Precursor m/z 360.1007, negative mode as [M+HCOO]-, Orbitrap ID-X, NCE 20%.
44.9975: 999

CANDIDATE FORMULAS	C18H18ClNO2 (-0.3 ppm), C8H21N5O4S2 (-3.2 ppm), C12H18F4NO2P (+4.3 ppm), C11H15ClFN7O (+4.5 ppm); 23 CHNOPSFCl formulas within 5 ppm
FORMULA	C18H18ClNO2
RDBE	10
SMILES	c12ccccc1OCC2CNC(=O)CCc1cccc(Cl)c1
